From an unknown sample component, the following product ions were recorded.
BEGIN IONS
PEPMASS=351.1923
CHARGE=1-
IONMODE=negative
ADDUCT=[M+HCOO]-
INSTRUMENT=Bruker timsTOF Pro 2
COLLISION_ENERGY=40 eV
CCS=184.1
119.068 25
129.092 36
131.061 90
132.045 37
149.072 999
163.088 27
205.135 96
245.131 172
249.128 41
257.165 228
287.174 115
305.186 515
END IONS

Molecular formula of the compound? C17H26N2O3
Report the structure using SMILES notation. OC1(C(C)(C)CNC(=O)CCc2ccncc2)CCCOC1
Identity: N-[2-(3-hydroxyoxan-3-yl)-2-methylpropyl]-3-(pyridin-4-yl)propanamide
